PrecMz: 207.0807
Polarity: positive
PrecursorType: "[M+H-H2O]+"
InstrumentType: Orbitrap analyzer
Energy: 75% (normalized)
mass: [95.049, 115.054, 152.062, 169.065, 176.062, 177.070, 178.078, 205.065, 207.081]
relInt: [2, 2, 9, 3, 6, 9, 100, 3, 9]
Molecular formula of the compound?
C15H12O2
SMILES:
O=C(C=Cc1ccccc1O)c1ccccc1
Name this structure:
2-Hydroxychalcone
